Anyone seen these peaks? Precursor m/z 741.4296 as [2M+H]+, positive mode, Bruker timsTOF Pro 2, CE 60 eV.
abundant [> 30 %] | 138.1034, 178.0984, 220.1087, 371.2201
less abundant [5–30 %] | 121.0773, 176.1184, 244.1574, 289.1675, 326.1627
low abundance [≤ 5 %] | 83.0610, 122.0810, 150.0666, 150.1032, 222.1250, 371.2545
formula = C19H26N6O2
groups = amide, lactam, piperidine, imidazole, pyrazole
smiles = CCN1C(=O)CC(C(=O)N2CCC(c3cn[nH]c3)CC2)C1c1nccn1C
name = (4S,5S)-1-ethyl-5-(1-methyl-1H-imidazol-2-yl)-4-[4-(1H-pyrazol-4-yl)piperidine-1-carbonyl]pyrrolidin-2-one
